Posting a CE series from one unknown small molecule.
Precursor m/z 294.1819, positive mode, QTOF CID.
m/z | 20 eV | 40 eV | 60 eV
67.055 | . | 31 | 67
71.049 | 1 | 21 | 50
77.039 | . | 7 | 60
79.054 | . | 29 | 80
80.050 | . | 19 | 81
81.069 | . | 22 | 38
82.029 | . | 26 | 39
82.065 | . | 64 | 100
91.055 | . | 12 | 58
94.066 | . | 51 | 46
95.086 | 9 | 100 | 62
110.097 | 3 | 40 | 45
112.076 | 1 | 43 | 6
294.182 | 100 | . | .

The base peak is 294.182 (C15H24N3O3+) when the collision energy is low and 82.065 (C5H8N+) when it is high.
{"adduct": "[M+H]+", "fragments": "112.076 C6H10NO+; 110.097 C7H12N+; 95.086 C7H11+; 94.066 C6H8N+; 91.055 C7H7+; 82.065 C5H8N+; 82.029 C4H4NO+; 81.069 C6H9+", "formula": "C15H23N3O3", "smiles": "Cc1noc(COC2CN(C3CCOC4(CCC4)C3)C2)n1", "name": "3-methyl-5-{[(1-{5-oxaspiro[3.5]nonan-8-yl}azetidin-3-yl)oxy]methyl}-1,2,4-oxadiazole"}
